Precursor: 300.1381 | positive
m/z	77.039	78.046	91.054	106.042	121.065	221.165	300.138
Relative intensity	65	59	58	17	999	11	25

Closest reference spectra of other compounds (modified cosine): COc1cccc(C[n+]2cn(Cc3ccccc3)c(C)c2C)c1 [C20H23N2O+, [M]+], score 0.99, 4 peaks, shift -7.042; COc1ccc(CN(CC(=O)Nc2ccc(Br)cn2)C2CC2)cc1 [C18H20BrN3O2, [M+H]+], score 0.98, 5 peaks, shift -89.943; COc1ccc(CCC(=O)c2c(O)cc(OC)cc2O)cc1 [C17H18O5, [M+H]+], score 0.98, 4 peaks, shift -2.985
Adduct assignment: [M+H]+
Formula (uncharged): C13H21N3O3S
Formula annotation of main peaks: 121.065 C8H9O+; 91.054 C7H7+; 78.046 C6H6+; 77.039 C6H5+
Anything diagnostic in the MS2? 121.065 = methoxybenzyl; 91.054 = benzyl/tropylium; 77.039 = phenyl
SMILES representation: COc1ccc(CN2CCCN(S(N)(=O)=O)CC2)cc1
Putative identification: 4-[(4-methoxyphenyl)methyl]-1,4-diazepane-1-sulfonamide
MS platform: Bruker timsTOF Pro 2
CE: 20/40/60 eV combined
Collision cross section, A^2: 165.0
